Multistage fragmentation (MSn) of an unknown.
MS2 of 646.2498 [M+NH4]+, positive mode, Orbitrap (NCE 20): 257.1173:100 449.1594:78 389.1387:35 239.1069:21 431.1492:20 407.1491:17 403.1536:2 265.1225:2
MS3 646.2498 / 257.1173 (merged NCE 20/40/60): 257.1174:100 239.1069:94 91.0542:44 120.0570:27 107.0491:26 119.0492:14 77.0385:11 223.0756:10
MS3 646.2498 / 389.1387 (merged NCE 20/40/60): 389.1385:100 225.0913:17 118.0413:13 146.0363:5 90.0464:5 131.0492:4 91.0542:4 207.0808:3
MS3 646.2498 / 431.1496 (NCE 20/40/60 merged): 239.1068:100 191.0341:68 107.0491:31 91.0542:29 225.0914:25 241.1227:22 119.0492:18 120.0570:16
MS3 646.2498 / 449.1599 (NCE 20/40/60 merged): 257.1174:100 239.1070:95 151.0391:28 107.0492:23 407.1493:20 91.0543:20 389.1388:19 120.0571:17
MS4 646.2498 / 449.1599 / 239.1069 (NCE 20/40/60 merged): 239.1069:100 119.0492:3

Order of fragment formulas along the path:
C32H40NO13+, minus C8H19NO8 gives C24H21O5+
C32H40NO13+, minus C6H17NO7 gives C26H23O6+
C32H40NO13+, minus C6H15NO6 gives C26H25O7+
{"formula": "C32H36O13", "np_class": "Terpenoids; Monoterpenoids; Secoiridoid monoterpenoids", "smiles": "CC=C1C(OC2OC(CO)C(O)C(O)C2O)OC=C2C(=O)OCCc3ccc(O)c(c3)Oc3ccc(cc3)CCOC(=O)CC21"}
